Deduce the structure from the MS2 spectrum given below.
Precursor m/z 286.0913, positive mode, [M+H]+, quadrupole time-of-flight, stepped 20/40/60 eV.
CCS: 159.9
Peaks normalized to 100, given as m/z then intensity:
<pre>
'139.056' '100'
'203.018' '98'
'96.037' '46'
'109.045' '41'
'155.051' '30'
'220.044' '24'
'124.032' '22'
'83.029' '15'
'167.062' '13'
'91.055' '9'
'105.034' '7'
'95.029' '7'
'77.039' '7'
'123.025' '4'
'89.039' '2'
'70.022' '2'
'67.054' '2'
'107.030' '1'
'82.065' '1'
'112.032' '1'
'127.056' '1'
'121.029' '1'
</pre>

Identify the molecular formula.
C13H16FNO3S
What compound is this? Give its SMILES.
COc1ccc(S(=O)(=O)NC2CC=CC2)c(C)c1F
